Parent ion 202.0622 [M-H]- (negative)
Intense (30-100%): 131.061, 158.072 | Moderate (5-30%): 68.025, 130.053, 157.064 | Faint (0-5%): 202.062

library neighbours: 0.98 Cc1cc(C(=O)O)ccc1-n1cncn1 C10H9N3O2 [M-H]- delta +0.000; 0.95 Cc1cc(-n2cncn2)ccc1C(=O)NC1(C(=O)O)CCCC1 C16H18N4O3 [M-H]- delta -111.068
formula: C10H9N3O2
fragments: 158.072 C9H8N3-; 157.064 C9H7N3-; 68.025 C2H2N3-
neutral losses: CO2 (carbon dioxide) to 158.072
smiles: n1(-c2ccc(C(=O)O)c(C)c2)cncn1
instrument: Orbitrap ID-X
collision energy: 30% (normalized)
